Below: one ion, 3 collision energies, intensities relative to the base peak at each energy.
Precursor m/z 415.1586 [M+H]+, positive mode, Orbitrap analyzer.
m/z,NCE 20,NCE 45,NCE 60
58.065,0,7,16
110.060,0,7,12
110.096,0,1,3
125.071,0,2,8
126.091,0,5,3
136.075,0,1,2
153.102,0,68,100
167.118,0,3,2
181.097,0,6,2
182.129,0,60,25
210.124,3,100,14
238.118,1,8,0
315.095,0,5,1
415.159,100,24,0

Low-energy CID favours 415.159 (C18H22F3N4O4+), whereas high-energy CID favours 153.102 (C8H13N2O+).
- Chemical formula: C18H21F3N4O4
- Putative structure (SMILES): c1cc(OC(F)(F)F)ccc1NC(=O)CN1C(=O)NC2(CCN(CC)CC2)C1=O
